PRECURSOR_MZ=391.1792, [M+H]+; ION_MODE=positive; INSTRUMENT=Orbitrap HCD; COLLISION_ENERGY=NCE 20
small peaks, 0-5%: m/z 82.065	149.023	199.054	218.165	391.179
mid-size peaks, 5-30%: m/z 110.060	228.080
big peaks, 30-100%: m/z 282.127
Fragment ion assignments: 282.127 C13H20N3O2S+, 228.080 C9H14N3O2S+, 199.054 C8H11N2O2S+, 110.060 C6H8NO+
Suggest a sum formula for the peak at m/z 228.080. C9H14N3O2S+
Proposed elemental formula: C19H26N4O3S
Give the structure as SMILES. C1CC(Oc2ncccc2C)CCN1S(=O)(=O)c1c2c(nn1C)CCCC2
